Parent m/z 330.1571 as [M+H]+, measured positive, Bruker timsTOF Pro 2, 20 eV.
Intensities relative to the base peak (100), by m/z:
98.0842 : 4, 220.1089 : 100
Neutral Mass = 329.1488
Formula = C16H19N5O3
Smiles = CN1CCN(C(=O)c2cncc(O)c2)CC1c1nc(C2CC2)no1
Name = 5-[3-(3-cyclopropyl-1,2,4-oxadiazol-5-yl)-4-methylpiperazine-1-carbonyl]pyridin-3-ol
